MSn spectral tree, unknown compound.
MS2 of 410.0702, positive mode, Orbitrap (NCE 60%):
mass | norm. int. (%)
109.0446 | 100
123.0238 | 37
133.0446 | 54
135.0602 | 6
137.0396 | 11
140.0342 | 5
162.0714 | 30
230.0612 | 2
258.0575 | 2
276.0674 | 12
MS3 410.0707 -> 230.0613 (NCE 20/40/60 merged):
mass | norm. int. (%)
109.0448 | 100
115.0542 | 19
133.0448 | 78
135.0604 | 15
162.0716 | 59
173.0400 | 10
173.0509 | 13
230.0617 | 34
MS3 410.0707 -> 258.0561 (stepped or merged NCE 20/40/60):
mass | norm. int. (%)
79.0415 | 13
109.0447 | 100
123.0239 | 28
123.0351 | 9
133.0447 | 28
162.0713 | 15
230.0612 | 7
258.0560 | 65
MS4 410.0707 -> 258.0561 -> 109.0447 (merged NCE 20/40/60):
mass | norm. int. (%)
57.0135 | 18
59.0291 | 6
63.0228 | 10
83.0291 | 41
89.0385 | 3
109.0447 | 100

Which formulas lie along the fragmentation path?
C21H14ClFN3O3+ -(C8H5ClN2O)-> C13H9FNO2+
adduct	[M+H]+
formula	C21H13ClFN3O3
smiles	O=C(Cn1cccc(-c2nc(-c3ccccc3Cl)no2)c1=O)c1ccc(F)cc1
